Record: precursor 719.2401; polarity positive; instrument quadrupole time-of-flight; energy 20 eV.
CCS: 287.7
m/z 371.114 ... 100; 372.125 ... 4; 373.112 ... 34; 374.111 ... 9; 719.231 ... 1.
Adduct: [2M+Na]+
Neutral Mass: 348.1241
Formula: C18H21ClN2O3
